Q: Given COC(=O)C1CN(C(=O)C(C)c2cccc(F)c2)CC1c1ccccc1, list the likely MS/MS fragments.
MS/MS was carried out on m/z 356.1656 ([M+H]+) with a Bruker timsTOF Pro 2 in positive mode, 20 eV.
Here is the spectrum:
strong (>30%): 356.1661 [C21H23FNO3+] 206.1181 [C12H16NO2+]
medium (5-30%): 123.0612 [C8H8F+] 174.0921 324.1403 [C20H19FNO2+]
Collision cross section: 183.7
